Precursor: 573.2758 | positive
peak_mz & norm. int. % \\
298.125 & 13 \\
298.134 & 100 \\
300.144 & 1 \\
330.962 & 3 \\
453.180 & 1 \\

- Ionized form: [2M+Na]+
- what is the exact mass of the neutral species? 275.1434
- Anyone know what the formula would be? C15H18FN3O
- MS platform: Bruker timsTOF Pro 2
- Collision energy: 20 eV
- CCS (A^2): 223.1
